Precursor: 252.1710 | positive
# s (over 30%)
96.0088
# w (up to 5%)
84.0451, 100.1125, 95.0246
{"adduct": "[M+H]+", "candidate_formulas": "C13H21N3O2 (+1.4 ppm), C10H22FN3O3 (-3.2 ppm), C11H26NO3P (-5.2 ppm), C12H26ClNO2 (-5.9 ppm); 5 CHNOPSFCl formulas within 10 ppm", "formula": "C13H21N3O2", "precursor_ion": "C13H22N3O2+", "fragments": "100.1125 C6H14N+, 96.0088 C4H2NO2+, 84.0451 C4H6NO+", "smiles": "N1(C(C)CNC(=O)c2ccon2)CCC(C)CC1", "instrument": "Bruker timsTOF Pro 2", "collision_energy": "60 eV", "ccs": "156.0"}
